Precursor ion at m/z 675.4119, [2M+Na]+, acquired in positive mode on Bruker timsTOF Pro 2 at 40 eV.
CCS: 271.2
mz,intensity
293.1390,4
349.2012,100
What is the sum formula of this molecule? C19H26N4O
Assigned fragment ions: 293.1390 C17H17N4O+
Structure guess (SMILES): CC1(c2ccccc2)CCCN(C(=O)c2ncn(C(C)(C)C)n2)C1
